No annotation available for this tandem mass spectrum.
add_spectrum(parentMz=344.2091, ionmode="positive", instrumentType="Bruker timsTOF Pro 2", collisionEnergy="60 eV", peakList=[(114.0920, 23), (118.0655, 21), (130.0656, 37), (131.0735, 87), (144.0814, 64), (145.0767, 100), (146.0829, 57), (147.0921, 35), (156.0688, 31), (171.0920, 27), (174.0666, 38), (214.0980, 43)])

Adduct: [M+H]+
Neutral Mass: 343.2008
Precursor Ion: C18H26N5O2+
Fragments: 214.0980 C12H12N3O+; 171.0920 C11H11N2+; 156.0688 C10H8N2+
Formula: C18H25N5O2
Rdbe: 9
Groups: tertiary amine, urea, benzene ring, morpholine, pyrazole
Smiles: Cc1ccc(-n2nc(NC(=O)NCCN3CCOCC3)cc2C)cc1
